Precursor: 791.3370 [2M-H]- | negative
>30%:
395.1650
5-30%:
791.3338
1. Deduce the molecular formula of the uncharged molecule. C19H28N2O5S
2. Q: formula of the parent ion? C38H55N4O10S2-
3. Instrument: Bruker timsTOF Pro 2
4. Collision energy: 20 eV
5. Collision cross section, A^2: 273.6
